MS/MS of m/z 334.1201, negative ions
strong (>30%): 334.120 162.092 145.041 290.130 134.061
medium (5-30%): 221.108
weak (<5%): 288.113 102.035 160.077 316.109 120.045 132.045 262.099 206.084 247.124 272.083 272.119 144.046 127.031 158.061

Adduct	[M-H]-
Neutral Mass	335.1270
Candidate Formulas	C12H17N9OS (-0.9 ppm), C19H17N3O3 (+1.1 ppm), C9H18ClF4N7 (+7.6 ppm), C11H24ClF2N3O2S (+8.3 ppm), C11H18FN5O6 (+9.7 ppm); 60 CHNOPSFCl formulas within 10 ppm
Formula	C19H17N3O3
Fragments	290.130 C18H16N3O-, 288.113 C18H14N3O-, 162.092 C10H12NO-, 145.041 C8H5N2O-, 134.061 C8H8NO-
Smiles	CC1CCN(C(=O)c2n[nH]c(=O)c3ccccc23)c2c(O)cccc21
Name	4-(8-hydroxy-4-methyl-1,2,3,4-tetrahydroquinoline-1-carbonyl)-1,2-dihydrophthalazin-1-one
Instrument	Bruker timsTOF Pro 2
Collision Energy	20/40/60 eV combined
Ccs	176.8
